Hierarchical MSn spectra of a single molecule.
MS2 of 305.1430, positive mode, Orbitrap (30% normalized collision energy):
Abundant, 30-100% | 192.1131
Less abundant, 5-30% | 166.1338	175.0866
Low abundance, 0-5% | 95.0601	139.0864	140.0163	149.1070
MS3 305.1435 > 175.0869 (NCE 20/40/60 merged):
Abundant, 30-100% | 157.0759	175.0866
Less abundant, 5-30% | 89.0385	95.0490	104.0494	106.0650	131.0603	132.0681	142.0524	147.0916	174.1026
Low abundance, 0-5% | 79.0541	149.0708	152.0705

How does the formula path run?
C15H21N4OS+ -(C5H10N2S)-> C10H11N2O+
{"adduct": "[M+H]+", "formula": "C15H20N4OS", "smiles": "Cc1cscc1NC(=O)N1CCCC(c2ccn(C)n2)C1"}
